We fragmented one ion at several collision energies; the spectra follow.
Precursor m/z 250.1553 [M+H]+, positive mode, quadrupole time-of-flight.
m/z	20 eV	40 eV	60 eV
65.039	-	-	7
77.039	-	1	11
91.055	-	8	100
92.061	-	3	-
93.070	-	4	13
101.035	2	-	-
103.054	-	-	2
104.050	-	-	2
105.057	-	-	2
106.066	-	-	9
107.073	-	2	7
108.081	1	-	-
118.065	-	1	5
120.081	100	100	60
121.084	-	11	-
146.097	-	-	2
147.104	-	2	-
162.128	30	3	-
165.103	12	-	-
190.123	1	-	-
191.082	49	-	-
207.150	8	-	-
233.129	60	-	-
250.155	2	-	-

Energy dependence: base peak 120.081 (C8H10N+) at low CE -> 91.055 (C7H7+) at high CE.
fragments: 233.129 C13H17N2O2+, 191.082 C10H11N2O2+, 165.103 C9H13N2O+, 162.128 C11H16N+, 120.081 C8H10N+, 93.070 C7H9+, 91.055 C7H7+, 77.039 C6H5+
formula: C13H19N3O2
smiles: Cc1ccccc1N(CC(=O)NC(N)=O)C(C)C
